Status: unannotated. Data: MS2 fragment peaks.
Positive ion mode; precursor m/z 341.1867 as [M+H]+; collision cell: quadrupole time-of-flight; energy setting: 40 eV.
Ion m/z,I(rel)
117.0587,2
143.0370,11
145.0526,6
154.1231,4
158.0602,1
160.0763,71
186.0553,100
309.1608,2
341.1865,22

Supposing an [M+H]+ ion, M works out to 341.1867 - 1.0073 = 340.1794 Da.
Against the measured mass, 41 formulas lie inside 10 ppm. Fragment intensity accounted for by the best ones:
C20H24N2O3 +2.1 ppm, 99%
C10H22F2N8O3 +3.3 ppm, 58%
C15H25ClN6O +4.7 ppm, 93%
C20H24N2O3 accounts for the largest share of fragment intensity and is selected (+2.1 ppm, RDBE 10).
Interpreting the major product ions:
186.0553 C11H8NO2+, loss of C9H17NO
160.0763 C10H10NO+, loss of C10H15NO2
154.1231 C9H16NO+, loss of C11H9NO2
145.0526 C9H7NO+, loss of C11H18NO2
143.0370 C9H5NO+, loss of C11H20NO2
Assign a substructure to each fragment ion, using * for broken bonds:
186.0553 *C(=O)c1c(OC)cnc2ccccc12
160.0763 *c1c(OC)cnc2ccccc12
154.1231 *N1CCCC2(CCCOC2)C1
145.0526 *Oc1cnc2ccccc2c1*
Candidate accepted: COc1cnc2ccccc2c1C(=O)N1CCCC2(CCCOC2)C1, C20H24N2O3.
